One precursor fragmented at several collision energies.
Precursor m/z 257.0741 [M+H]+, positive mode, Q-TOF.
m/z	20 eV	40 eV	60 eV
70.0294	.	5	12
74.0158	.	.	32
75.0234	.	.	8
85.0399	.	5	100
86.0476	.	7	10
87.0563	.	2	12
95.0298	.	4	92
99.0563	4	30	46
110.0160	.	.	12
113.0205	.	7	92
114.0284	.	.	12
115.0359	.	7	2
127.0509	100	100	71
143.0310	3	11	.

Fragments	143.0310 C7H5F2O+, 114.0284 C6H4F2+, 113.0205 C6H3F2+, 110.0160 C6H3FO+, 99.0563 C4H7N2O+, 87.0563 C3H7N2O+, 86.0476 C3H6N2O+, 85.0399 C3H5N2O+
Formula	C11H10F2N2O3
Smiles	O=C(COc1ccc(F)cc1F)N1CCNC1=O
